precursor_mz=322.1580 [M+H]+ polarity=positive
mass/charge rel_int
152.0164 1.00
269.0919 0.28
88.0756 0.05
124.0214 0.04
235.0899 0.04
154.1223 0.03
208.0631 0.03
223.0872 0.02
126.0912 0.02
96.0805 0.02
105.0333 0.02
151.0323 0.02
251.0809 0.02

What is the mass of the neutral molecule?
321.1511
Formulas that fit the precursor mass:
C16H23N3O2S (-1.2 ppm), C11H24ClN7S (+1.5 ppm), C13H21F2N3O4 (+2.2 ppm), C11H23F4N3OS (+2.9 ppm), C9H20FN9OS (+3.6 ppm); 16 CHNOPSFCl formulas within 5 ppm
Chemical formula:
C16H23N3O2S
Top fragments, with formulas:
152.0164 C7H6NOS+, 124.0214 C6H6NS+, 88.0756 C4H10NO+
Which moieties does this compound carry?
amide, tertiary amine, thioether, pyridine, morpholine
Report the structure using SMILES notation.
CSc1ncccc1C(=O)NCC1(N2CCOCC2)CCC1
MS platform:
Orbitrap ID-X
Which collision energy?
NCE 45%
